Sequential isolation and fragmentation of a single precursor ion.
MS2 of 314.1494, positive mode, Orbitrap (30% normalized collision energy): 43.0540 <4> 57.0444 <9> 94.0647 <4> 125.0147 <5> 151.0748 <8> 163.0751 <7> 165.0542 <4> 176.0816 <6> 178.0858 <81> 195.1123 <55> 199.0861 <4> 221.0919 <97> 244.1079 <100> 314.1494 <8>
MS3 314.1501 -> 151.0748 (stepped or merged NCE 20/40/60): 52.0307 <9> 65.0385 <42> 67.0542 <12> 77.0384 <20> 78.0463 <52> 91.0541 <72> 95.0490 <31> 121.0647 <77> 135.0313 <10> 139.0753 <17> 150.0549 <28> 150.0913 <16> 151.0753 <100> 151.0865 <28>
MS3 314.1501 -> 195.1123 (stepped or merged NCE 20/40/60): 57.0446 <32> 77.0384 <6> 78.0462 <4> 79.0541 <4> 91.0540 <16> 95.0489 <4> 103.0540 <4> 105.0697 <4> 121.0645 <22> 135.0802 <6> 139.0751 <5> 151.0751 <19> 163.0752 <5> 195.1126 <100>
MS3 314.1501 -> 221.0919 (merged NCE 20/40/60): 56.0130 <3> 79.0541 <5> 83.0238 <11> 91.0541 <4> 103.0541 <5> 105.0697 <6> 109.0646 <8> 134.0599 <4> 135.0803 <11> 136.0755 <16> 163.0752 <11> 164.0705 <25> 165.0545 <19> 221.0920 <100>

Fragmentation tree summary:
C17H20N3O3+ -(C7H5NO)-> C10H15N2O2+
C17H20N3O3+ -(C6H7N)-> C11H13N2O3+
{"adduct": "[M+H]+", "formula": "C17H19N3O3", "smiles": "COc1ccc(C(C)=NNC(=O)Nc2ccccc2)c(OC)c1", "name": "1-(2,4-dimethoxyphenyl)ethanone N-phenylsemicarbazone"}
